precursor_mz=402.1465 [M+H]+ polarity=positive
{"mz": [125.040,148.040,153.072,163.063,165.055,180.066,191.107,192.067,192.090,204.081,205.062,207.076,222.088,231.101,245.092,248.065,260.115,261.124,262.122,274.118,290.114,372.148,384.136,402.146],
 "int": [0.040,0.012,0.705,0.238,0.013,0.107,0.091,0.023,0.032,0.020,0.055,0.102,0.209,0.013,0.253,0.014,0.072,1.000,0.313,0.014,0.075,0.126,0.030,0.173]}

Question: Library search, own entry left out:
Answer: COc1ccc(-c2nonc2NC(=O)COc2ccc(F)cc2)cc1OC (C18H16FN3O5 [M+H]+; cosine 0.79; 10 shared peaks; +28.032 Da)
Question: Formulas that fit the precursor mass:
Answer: C20H20FN3O5 (+1.3 ppm), C15H26F2NO7P (-5.7 ppm), C15H26F3N3O2S2 (-6.6 ppm); 137 CHNOPSFCl formulas within 10 ppm
Question: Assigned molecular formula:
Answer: C20H20FN3O5
Question: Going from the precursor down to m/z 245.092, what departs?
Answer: C7H8FNO2
Question: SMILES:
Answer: c1cc(F)ccc1OC(CC)C(=O)Nc1nonc1-c1ccc(OC)c(OC)c1
Question: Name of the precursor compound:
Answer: N-[4-(3,4-dimethoxyphenyl)-1,2,5-oxadiazol-3-yl]-2-(4-fluorophenoxy)butanamide
Question: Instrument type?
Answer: Bruker timsTOF Pro 2
Question: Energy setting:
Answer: 20 eV
Question: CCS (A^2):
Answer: 192.1
